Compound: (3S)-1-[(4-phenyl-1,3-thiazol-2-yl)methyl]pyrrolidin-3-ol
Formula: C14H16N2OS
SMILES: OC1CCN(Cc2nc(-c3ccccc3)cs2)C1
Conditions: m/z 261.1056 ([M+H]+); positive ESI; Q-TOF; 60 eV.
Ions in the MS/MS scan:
mz	Rel. Int.	annotation
70.066	0.067	C4H8N+
82.066	0.303	C5H8N+
89.040	0.053
90.047	0.061
91.054	0.039
98.061	0.020	C5H8NO+
100.076	1.000	C5H10NO+
108.003	0.026
133.012	0.026
134.019	0.831
Ion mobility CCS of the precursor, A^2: 164.0
